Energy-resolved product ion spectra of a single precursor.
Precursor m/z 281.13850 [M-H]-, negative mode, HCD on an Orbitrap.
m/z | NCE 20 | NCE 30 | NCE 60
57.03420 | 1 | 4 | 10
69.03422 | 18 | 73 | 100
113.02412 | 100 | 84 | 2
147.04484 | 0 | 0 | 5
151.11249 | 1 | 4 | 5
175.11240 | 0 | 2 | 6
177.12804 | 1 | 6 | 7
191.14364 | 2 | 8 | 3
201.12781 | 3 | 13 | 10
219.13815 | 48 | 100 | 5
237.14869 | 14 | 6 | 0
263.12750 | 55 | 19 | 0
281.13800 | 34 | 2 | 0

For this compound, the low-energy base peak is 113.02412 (C5H5O3-) and the high-energy base peak is 69.03422 (C4H5O-).
Q: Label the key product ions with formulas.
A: 263.12750 C15H19O4-, 237.14869 C14H21O3-, 219.13815 C14H19O2-, 201.12781 C14H17O-, 113.02412 C5H5O3-, 69.03422 C4H5O-
Q: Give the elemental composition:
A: C15H22O5
Q: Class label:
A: Lipids and lipid-like molecules > Prenol lipids > Terpene lactones
Q: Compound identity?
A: Lactarolide a
Q: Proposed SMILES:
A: CC1(C)CC2C(O)C3=C(CC(C)(O)C2C1)C(=O)OC3O
Q: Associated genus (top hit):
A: Lactarius
